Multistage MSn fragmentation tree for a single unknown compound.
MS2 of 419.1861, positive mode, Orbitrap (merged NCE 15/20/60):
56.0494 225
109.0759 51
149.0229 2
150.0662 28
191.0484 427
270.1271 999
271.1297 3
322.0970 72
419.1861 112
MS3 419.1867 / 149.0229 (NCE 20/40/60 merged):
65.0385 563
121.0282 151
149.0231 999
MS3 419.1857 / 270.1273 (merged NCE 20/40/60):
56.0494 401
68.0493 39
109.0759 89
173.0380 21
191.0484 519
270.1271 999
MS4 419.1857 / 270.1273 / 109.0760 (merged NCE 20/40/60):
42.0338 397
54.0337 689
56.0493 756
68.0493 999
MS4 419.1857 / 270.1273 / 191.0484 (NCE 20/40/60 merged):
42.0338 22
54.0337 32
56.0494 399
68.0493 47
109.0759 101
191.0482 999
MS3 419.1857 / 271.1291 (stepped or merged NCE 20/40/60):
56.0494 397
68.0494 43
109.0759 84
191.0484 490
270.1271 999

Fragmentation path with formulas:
C19H27N6O3S+, minus C7H7N3O gives C12H20N3O2S+, minus C6H11NO2S gives C6H9N2+
Adduct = [M+H]+
Formula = C19H26N6O3S
Smiles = CCn1cc(S(=O)(=O)N2CCC(COc3ccc4nc(C)cn4n3)CC2)nc1C
